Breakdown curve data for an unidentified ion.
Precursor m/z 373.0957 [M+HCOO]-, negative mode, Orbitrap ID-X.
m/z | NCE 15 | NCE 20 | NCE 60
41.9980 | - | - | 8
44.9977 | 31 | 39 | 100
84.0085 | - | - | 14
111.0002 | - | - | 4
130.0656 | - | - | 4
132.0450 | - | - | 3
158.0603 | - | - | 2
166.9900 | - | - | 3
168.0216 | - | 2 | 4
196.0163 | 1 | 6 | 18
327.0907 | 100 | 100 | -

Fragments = 327.0907 C18H16ClN2O2-; 196.0163 C9H7ClNO2-; 84.0085 C3H2NO2-
Formula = C18H17ClN2O2
Smiles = Cn1cc(C(O)CNC(=O)c2cccc(Cl)c2)c2ccccc21
